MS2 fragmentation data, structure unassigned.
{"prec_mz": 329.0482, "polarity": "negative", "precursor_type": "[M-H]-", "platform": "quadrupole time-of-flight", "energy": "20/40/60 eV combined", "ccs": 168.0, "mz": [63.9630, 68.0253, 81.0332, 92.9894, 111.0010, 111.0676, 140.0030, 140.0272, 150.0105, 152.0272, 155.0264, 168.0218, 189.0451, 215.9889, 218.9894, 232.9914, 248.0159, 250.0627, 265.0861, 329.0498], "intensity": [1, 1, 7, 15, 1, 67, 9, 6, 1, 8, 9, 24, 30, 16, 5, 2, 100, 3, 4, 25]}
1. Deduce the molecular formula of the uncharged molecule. C12H15ClN4O3S
2. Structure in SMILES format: Clc1ccc(OC)c(CS(=O)(=O)N(C)Cc2nnc[nH]2)c1
